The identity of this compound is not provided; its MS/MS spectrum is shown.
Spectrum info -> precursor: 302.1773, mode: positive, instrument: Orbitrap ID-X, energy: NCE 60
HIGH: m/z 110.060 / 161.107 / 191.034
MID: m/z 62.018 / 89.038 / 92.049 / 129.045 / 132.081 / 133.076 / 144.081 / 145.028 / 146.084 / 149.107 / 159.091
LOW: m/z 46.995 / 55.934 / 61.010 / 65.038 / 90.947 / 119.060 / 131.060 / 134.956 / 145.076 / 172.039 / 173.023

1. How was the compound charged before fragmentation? [M+H]+
2. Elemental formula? C16H20FN5
3. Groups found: aniline nitrogen; pyridine; pyrrolidine; pyrimidine; aryl fluoride
4. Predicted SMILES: CCc1ncnc(NCc2cccnc2N2CCCC2)c1F
